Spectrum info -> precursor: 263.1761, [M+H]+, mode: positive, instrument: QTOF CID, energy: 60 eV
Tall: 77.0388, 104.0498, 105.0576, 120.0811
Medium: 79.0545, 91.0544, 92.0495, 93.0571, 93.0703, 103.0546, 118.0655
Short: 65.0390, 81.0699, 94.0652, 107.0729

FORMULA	C15H22N2O2
SMILES	CN(CC(=O)NC1CCC(O)CC1)c1ccccc1
